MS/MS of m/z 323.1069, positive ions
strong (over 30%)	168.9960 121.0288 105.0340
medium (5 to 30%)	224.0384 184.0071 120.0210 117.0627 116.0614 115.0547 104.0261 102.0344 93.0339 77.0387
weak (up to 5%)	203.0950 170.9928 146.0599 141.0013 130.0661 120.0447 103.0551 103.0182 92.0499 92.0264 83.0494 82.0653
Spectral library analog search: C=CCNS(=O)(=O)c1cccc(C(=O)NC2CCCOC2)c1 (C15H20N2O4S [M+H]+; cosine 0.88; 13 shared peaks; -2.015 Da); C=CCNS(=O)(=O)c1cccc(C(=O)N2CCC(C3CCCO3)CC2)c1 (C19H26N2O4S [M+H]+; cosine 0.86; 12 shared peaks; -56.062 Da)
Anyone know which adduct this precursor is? [M+H]+
Assigned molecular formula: C15H18N2O4S
Composition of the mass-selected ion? C15H19N2O4S+
Annotate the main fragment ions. 224.0384 C10H10NO3S+; 168.9960 C7H5O3S+; 105.0340 C7H5O+
Substructure-indicative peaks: 105.0340 = benzoyl; 77.0387 = phenyl
SMILES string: C=CCNS(=O)(=O)c1cccc(C(=O)N2C3COCC2C3)c1
Instrument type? Bruker timsTOF Pro 2
CE: 40 eV
Collision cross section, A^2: 175.9
